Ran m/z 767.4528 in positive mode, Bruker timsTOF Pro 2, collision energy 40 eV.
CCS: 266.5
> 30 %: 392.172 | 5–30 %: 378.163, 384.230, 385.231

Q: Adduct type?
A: [2M+H]+
Q: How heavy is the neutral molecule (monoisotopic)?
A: 383.2209
Q: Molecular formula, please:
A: C22H29N3O3
